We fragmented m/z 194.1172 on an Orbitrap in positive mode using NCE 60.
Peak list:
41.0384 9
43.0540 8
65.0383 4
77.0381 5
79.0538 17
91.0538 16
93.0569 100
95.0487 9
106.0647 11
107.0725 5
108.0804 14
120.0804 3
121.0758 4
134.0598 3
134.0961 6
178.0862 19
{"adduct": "[M+H]+", "neutral_mass": "193.1103", "precursor_ion": "C11H16NO2+", "fragments": "178.0862 C10H12NO2+; 108.0804 C7H10N+; 93.0569 C6H7N+; 91.0538 C7H7+; 79.0538 C6H7+", "diagnostic_ions": "77.0381 = phenyl", "formula": "C11H15NO2", "rdbe": "5", "groups": "carboxylic acid; aniline nitrogen; benzene ring", "name": "2-methyl-3-[(propan-2-yl)amino]benzoic acid", "smiles": "Cc1c(NC(C)C)cccc1C(=O)O"}
